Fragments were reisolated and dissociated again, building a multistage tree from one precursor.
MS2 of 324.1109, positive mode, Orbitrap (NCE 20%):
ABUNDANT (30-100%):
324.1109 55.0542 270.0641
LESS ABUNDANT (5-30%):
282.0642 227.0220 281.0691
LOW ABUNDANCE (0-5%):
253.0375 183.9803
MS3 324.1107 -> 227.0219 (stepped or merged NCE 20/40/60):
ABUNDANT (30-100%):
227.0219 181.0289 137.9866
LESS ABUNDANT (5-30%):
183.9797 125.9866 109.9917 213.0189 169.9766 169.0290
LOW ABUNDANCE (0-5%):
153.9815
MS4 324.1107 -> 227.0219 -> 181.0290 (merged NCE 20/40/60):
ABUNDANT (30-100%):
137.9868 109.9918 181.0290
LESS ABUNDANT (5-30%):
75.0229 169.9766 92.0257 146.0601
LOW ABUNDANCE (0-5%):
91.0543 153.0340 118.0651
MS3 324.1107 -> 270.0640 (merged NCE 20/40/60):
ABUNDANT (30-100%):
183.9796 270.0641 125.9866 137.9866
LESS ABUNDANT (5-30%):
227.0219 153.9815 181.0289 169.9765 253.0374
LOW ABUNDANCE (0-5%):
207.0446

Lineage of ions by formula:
C15H19ClN3O3+ -(C6H11N)-> C9H8ClN2O3+ -(NO2)-> C9H8ClNO+
C15H19ClN3O3+ -(C4H6)-> C11H13ClN3O3+
ADDUCT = [M+H]+
FORMULA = C15H18ClN3O3
SMILES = O=C(c1ccc([N+](=O)[O-])cc1Cl)N1CCN(CC2CC2)CC1
